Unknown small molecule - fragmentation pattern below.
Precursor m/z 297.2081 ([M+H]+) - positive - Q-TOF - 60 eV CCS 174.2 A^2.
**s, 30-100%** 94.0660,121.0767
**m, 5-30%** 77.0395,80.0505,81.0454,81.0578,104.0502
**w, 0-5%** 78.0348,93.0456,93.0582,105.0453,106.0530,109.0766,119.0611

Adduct [M+H]+ -> M = 297.2081 - 1.0073 = 296.2008 Da
The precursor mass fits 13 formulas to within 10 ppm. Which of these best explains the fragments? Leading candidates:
C15H25FN4O -1.4 ppm, 100%
C18H24N4 +2.5 ppm, 100%
C17H29ClN2 -3.7 ppm, 94%
C15H28N4S -8.9 ppm, 100%
Candidate C18H24N4 preferred (+2.5 ppm, RDBE 9); candidates such as C15H28N4S achieve the same coverage only with more heteroatom kinds.
Sub-formulas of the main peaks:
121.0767 C7H9N2+, loss of C11H16N2
104.0502 C7H6N+, loss of C11H19N3
94.0660 C6H8N+, loss of C12H17N3
81.0578 C5H7N+, loss of C13H18N3
81.0454 C4H5N2+, loss of C14H20N2
80.0505 C5H6N+, loss of C13H19N3
77.0395 C6H5+, loss of C12H20N4
The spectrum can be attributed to 2-cyclopentyl-N-[(pyridin-3-yl)methyl]-4,5,6,7-tetrahydro-2H-indazol-7-amine, C18H24N4, c1cncc(CNC2CCCc3cn(C4CCCC4)nc32)c1.
